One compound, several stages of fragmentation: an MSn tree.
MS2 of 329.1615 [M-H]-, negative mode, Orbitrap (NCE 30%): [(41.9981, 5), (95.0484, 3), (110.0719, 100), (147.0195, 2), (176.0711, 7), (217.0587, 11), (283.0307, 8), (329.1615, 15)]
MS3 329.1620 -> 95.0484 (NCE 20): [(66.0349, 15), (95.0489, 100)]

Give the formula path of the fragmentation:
C17H21N4O3- -(C13H16NO3)-> C4H5N3-
1. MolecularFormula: C17H22N4O3
2. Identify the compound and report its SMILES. COc1cc2c(cc1OC)CN(C(=O)Nc1cc(C)nn1C)CC2
